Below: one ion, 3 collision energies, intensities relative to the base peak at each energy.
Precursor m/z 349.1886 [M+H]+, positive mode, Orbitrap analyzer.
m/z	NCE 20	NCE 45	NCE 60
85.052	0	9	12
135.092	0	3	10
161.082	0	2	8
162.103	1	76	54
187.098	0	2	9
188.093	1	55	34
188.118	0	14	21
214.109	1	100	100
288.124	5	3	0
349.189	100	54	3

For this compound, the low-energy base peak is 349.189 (C18H21N8+) and the high-energy base peak is 214.109 (C11H12N5+).
FORMULA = C18H20N8
SMILES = c1cn(-c2cc(N3CCN(c4cc(C5CC5)ncn4)CC3)ncn2)cn1
